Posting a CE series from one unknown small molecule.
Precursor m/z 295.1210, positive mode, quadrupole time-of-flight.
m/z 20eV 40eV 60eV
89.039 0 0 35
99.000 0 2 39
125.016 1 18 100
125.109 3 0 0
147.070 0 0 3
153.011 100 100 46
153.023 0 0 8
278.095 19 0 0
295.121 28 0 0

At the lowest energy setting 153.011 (C8H6ClO+) is the base peak; at the highest, 125.016 (C7H6Cl+) is.
Adduct	[M+H]+
Fragments	278.095 C15H17ClNO2+; 153.011 C8H6ClO+; 125.016 C7H6Cl+; 89.039 C7H5+
Formula	C15H19ClN2O2
Smiles	Cc1ccc(C(=O)N2CCCC(CC(N)=O)C2)c(Cl)c1
